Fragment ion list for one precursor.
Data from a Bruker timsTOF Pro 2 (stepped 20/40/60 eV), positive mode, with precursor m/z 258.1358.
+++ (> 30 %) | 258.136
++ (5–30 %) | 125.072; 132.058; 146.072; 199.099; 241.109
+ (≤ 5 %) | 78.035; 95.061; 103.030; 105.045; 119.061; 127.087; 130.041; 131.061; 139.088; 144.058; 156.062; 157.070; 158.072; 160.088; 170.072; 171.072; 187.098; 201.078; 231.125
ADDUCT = [M+H]+
NEUTRAL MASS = 257.1277
PRECURSOR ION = C13H16N5O+
FRAGMENTS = 241.109 C13H13N4O+, 199.099 C11H11N4+, 132.058 C7H6N3+
NEUTRAL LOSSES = H3N (ammonia) to 241.109
FORMULA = C13H15N5O
RDBE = 9
GROUPS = aniline nitrogen, nitrile, urea, pyridine, piperazine
SMILES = CN1CC2CN(c3cnccc3C#N)CCN2C1=O
